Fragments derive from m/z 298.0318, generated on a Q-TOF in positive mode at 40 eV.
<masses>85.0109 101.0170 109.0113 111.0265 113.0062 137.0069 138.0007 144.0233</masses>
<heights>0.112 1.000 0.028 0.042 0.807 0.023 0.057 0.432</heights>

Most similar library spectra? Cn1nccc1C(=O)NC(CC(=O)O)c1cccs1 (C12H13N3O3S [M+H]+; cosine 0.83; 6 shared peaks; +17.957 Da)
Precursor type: [M+H]+
What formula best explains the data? C11H11N3O3S2
Note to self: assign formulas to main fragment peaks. 144.0233 C4H6N3OS+; 101.0170 C3H5N2S+; 85.0109 C4H5S+
Contained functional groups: carboxylic acid, amide, thiophene
Annotated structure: Cc1nnsc1C(=O)NC(CC(=O)O)c1cccs1
